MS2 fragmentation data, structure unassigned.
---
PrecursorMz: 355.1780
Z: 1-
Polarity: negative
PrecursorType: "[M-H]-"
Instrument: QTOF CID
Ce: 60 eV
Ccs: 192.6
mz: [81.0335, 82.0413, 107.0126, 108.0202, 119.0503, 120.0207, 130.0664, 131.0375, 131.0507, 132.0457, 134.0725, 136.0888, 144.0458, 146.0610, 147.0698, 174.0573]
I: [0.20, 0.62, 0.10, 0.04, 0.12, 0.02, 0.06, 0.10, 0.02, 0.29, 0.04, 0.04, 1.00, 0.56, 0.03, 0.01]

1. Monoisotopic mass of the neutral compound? 356.1848
2. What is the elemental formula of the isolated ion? C19H23N4O3-
3. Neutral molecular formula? C19H24N4O3
4. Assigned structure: COc1ccc2c(c1)CN(C(=O)Nc1ccnn1CC1CCOC1)CC2
